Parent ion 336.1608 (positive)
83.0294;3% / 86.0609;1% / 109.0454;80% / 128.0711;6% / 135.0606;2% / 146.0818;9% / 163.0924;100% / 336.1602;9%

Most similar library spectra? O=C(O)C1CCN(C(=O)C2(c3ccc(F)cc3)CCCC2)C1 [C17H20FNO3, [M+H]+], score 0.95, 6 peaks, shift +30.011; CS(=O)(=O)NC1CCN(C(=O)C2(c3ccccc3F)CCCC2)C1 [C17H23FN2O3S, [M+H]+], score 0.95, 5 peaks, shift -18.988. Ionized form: [M+H]+. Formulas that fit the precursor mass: C18H22FNO4 (+0.7 ppm), C11H19F6N5 (-2.8 ppm), C8H23F2N7O3S (-4.7 ppm), C10H21N7O6 (-5.4 ppm); 40 CHNOPSFCl formulas within 10 ppm. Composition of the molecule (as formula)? C18H22FNO4. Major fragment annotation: 163.0924 C11H12F+; 146.0818 C6H12NO3+; 109.0454 C7H6F+. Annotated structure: O=C(O)CC1CN(C(=O)C2(c3cccc(F)c3)CCCC2)CCO1. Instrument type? Bruker timsTOF Pro 2. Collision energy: stepped 20/40/60 eV. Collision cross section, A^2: 170.4.
